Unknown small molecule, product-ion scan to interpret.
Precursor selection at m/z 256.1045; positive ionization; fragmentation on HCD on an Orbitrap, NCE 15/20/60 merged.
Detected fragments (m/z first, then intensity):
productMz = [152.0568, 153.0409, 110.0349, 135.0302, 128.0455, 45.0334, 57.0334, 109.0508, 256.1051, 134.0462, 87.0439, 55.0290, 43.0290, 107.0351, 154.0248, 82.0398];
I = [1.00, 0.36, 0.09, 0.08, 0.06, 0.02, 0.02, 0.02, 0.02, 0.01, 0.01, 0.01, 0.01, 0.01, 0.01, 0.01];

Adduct [M+H]+ -> M = 256.1045 - 1.0073 = 255.0972 Da
Mass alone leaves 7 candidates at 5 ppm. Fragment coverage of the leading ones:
C9H13N5O4 +1.8 ppm, 100%
C7H15F2N5OS +2.7 ppm, 4%
C9H21NO3S2 +3.7 ppm, 88%
C7H18N3O5P -4.6 ppm, 4%
m/z 109.0508 fits C9H13N5O4 (as C4H5N4+) and rules out C9H21NO3S2.
With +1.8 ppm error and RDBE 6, C9H13N5O4 fits the fragments better than the alternatives.
Fragments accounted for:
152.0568 C5H6N5O+, loss of C4H8O3; protonated guanine
135.0302 C5H3N4O+, loss of C4H11NO3
Assign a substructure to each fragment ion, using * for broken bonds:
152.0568 *n1cnc2c(=O)nc(N)[nH]c21
135.0302 *c1nc(=O)c2ncn(*)c2[nH]1
The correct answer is Ganciclovir, C9H13N5O4, SMILES C(O)C(CO)OCn1cnc2c(=O)nc(N)[nH]c21.
Occurs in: Homo sapiens, Acremonium persicinum
